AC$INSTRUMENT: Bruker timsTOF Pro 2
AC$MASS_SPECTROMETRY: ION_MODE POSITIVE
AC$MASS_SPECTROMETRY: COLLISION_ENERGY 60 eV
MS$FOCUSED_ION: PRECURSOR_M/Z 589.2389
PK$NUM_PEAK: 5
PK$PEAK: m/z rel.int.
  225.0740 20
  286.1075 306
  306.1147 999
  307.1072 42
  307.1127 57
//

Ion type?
[2M+Na]+
Formula:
C12H15F2N5O
